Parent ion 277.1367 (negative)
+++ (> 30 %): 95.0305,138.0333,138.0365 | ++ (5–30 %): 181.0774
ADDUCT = [M-H]-
NEUTRAL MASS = 278.1431
FORMULA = C15H19FN2O2
PRECURSOR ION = C15H18FN2O2-
FRAGMENTS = 138.0365 C7H5FNO-; 95.0305 C6H4F-
GROUPS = amide, benzene ring, aryl fluoride
SMILES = C=CC(C)(C)C(=O)NCCNC(=O)c1ccc(F)cc1
INSTRUMENT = Bruker timsTOF Pro 2
COLLISION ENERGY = 40 eV
CCS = 166.5
